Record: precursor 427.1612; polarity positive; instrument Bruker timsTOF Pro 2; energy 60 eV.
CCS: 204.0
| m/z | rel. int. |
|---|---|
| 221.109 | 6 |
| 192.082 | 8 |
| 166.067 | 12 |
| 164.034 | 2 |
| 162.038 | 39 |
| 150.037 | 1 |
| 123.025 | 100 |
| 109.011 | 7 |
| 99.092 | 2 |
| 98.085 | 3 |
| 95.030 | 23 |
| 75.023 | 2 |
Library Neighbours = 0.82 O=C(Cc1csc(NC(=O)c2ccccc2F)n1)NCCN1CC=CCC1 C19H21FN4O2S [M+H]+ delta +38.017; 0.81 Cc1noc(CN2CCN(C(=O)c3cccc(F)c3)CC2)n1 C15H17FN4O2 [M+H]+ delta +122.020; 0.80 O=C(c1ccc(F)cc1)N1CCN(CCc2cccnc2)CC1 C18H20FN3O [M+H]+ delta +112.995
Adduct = [M+H]+
Formula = C22H23FN4O2S
Precursor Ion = C22H24FN4O2S+
Groups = amide, tertiary amine, benzene ring, piperazine, thiazole, aryl fluoride
Smiles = O=C(CN1CCN(C(=O)c2cccc(F)c2)CC1)NCCc1nc2ccccc2s1
